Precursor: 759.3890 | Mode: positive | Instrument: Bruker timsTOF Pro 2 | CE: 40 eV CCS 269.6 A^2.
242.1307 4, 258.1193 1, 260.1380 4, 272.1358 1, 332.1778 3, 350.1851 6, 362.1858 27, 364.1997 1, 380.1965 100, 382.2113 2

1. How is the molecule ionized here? [2M+H]+
2. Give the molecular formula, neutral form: C22H25N3O3
3. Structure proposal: OCc1ccc(Cn2nc(C3OCCC3c3ccccc3)n(CC)c2=O)cc1
